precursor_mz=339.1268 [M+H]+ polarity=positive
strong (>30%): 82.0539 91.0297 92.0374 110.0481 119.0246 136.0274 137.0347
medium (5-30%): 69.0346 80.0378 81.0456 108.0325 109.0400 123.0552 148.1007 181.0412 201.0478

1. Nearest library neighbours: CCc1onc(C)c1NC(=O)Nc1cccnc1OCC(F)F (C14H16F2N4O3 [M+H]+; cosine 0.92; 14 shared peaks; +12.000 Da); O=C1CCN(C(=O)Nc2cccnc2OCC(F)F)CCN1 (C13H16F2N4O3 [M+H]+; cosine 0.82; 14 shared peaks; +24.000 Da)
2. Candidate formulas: C15H16F2N4O3 (+1.4 ppm), C12H20ClF5N2O (+3.2 ppm), C16H23N2O2PS (-6.7 ppm), C21H22S2 (+9.6 ppm); 71 CHNOPSFCl formulas within 10 ppm
3. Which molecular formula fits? C15H16F2N4O3
4. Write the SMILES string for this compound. Cc1noc(C2CC2)c1NC(=O)Nc1cccnc1OCC(F)F
5. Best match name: 3-(5-cyclopropyl-3-methyl-1,2-oxazol-4-yl)-1-[2-(2,2-difluoroethoxy)pyridin-3-yl]urea
6. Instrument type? Bruker timsTOF Pro 2
7. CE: 60 eV
8. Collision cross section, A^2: 175.5
